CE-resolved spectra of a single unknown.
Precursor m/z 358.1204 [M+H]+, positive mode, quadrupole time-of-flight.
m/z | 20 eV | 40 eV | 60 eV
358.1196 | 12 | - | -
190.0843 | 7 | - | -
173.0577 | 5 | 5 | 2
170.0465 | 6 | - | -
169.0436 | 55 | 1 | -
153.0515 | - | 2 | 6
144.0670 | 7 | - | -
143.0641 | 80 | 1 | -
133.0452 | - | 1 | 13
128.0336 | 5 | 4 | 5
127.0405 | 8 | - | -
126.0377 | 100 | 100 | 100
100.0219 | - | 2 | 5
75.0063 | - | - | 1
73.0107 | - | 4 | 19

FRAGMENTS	169.0436 C7H9N2OS+; 143.0641 C6H11N2S+; 133.0452 C9H6F+; 126.0377 C6H8NS+
FORMULA	C16H18F3N3OS
SMILES	C(F)(F)(F)Cc1ccccc1CNC(=O)NC(C)c1nc(C)cs1
